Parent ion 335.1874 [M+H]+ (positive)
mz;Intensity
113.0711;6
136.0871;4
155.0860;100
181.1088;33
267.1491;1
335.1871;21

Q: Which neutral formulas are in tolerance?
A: C20H22N4O (+2.3 ppm), C14H24F2N4O3 (-4.6 ppm), C17H28F2O2S (+6.9 ppm); 31 CHNOPSFCl formulas within 10 ppm
Q: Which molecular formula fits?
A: C20H22N4O
Q: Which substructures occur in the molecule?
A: amide; tertiary amine; benzene ring; pyrazole
Q: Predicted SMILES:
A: CC(NC(=O)CN1CC(n2cccn2)C1)c1ccc2ccccc2c1
Q: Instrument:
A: Bruker timsTOF Pro 2
Q: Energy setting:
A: 20 eV
Q: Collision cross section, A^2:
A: 183.8
